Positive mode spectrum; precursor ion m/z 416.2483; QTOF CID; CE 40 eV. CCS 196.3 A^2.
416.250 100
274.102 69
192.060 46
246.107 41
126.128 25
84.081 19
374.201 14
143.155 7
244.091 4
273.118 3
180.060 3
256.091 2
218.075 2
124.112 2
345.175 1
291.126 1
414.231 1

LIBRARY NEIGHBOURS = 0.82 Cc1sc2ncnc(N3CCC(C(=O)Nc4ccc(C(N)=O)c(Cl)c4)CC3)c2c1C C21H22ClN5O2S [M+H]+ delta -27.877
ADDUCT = [M+H]+
FORMULA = C22H33N5OS
SMILES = Cc1sc2ncnc(N3CCC(C(=O)NC4CN(C(C)C)CC4C)CC3)c2c1C
